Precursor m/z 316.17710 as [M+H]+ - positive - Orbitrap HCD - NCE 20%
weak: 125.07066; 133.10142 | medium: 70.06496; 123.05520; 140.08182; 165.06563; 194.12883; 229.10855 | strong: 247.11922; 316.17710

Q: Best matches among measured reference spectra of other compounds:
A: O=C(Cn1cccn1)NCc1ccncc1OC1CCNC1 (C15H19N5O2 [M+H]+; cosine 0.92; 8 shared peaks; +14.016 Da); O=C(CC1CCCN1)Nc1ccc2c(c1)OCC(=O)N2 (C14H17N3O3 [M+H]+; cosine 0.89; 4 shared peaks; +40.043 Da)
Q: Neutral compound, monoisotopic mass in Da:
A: 315.1695
Q: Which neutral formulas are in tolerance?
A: C8H23ClFN9O (0.0 ppm), C16H21N5O2 (+0.9 ppm), C13H22FN5O3 (-2.7 ppm), C14H26N3O3P (-4.3 ppm), C15H26ClN3O2 (-4.9 ppm); 11 CHNOPSFCl formulas within 5 ppm
Q: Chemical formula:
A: C16H21N5O2
Q: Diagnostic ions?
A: 70.06496 = pyrrolinium (proline/pyrrolidine immonium)
Q: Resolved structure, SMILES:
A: Cc1cnn(CC(=O)NCc2ccncc2OC2CCNC2)c1
